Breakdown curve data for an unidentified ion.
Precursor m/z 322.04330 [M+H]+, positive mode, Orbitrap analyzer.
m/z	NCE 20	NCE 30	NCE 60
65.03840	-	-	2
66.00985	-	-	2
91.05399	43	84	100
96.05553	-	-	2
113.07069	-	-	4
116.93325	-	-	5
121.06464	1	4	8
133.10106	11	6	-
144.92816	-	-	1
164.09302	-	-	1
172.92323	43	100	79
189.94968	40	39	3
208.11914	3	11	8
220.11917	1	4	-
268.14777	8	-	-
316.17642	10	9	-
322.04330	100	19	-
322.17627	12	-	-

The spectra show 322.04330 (C15H17BrNO2+) as the strongest signal at low energy, with 91.05399 (C7H7+) taking its place at high energy.
Identify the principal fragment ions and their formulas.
189.94968 C5H5BrNO2+, 172.92323 C5H2BrO2+, 133.10106 C10H13+, 91.05399 C7H7+
Neutral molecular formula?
C15H16BrNO2
Suggested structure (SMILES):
c1(C(=O)NCCCCc2ccccc2)ccc(Br)o1
